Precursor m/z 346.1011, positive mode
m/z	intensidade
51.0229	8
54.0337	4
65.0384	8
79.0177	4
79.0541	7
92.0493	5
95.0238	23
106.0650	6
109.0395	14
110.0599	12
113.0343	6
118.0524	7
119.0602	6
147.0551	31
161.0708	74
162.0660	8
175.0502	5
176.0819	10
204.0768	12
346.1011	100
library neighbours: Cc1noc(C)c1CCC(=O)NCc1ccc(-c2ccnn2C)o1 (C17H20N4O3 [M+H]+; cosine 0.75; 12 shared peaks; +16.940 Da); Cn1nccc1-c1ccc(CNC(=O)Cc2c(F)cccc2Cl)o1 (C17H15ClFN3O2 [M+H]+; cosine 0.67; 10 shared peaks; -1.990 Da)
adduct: [M+H]+
candidate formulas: C15H18F2NO4P (-0.9 ppm), C10H19ClF2N5O2P (+1.5 ppm), C12H25ClNO4PS (+2.3 ppm), C17H16FN3O2S (-2.6 ppm); 44 CHNOPSFCl formulas within 5 ppm
formula: C17H16FN3O2S
smiles: C(Sc1ccc(F)cc1)C(=O)NCc1ccc(-c2ccnn2C)o1
instrument: Orbitrap ID-X, MSn scans merged into one pseudo-MS2
collision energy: stepped or merged NCE 20/40/45/60
